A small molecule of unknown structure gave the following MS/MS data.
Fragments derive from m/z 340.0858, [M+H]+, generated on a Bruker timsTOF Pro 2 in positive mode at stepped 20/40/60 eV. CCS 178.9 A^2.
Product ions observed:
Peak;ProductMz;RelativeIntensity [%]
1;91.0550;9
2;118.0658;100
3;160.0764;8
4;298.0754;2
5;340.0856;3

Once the [M+H]+ adduct is accounted for, M = 340.0858 - 1.0073 = 339.0785 Da.
Of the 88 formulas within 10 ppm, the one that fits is C18H14ClN3O2 (+3.2 ppm, RDBE 13).
Sub-formulas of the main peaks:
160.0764 C10H10NO+, loss of C8H5ClN2O
118.0658 C8H8N+, loss of C10H7ClN2O2
91.0550 C7H7+, loss of C11H8ClN3O2; benzyl/tropylium
Structural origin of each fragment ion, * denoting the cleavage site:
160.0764 *C1Cc2ccccc2N1C(C)=O
118.0658 *C1Cc2ccccc2N1*
91.0550 *Cc1ccccc1*
The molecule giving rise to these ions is CC(=O)N1c2ccccc2CC1c1nc(-c2cccc(Cl)c2)no1 (C18H14ClN3O2).
